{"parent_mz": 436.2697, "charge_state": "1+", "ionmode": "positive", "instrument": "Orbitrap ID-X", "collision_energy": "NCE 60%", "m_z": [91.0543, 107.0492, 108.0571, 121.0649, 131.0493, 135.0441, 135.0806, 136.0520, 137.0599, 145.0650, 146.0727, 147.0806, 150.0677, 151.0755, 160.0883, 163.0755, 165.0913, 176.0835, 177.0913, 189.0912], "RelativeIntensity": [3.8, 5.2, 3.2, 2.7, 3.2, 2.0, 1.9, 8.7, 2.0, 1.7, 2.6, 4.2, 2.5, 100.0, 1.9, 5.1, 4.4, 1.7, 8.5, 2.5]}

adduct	[M+NH4]+
formula	C24H34O6
groups	methoxy; benzene ring
smiles	COCC(Cc1ccc(OC)c(OC)c1)C(COC)Cc1ccc(OC)c(OC)c1
name	Phyllanthin
main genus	Phyllanthus
